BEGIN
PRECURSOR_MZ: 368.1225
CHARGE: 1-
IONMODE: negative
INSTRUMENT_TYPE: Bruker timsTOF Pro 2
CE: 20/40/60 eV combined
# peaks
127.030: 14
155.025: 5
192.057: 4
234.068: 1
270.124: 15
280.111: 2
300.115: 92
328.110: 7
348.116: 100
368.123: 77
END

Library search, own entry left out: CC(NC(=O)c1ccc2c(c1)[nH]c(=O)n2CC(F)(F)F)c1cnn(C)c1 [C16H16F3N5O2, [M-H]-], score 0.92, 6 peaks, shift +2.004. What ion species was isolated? [M-H]-. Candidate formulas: C15H20F5N3S (-0.1 ppm), C17H18F3N3O3 (-0.7 ppm), C13H20N7O4P (-4.5 ppm), C13H22F3N5S2 (+7.9 ppm); 96 CHNOPSFCl formulas within 10 ppm. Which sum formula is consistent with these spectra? C17H18F3N3O3. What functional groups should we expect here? amide, alcohol, benzene ring, piperidine, pyrrolidine, imidazole, trifluoromethyl. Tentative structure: O=C(c1ccc2c(c1)[nH]c(=O)n2CC(F)(F)F)N1C2CCC1CC(O)C2.
